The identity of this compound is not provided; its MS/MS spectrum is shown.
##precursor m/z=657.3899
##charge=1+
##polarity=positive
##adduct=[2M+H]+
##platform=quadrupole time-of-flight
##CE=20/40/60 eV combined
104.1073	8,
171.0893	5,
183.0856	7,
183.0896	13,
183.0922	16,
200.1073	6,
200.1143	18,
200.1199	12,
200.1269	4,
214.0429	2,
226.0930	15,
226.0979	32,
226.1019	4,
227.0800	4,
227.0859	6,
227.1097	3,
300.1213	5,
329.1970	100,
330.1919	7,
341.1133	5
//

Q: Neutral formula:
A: C18H24N4O2
Q: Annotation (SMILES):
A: CCC(COC)NC(=O)N1CCc2[nH]cnc2C1c1ccccc1
Q: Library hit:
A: N-(1-methoxybutan-2-yl)-4-phenyl-1H,4H,5H,6H,7H-imidazo[4,5-c]pyridine-5-carboxamide
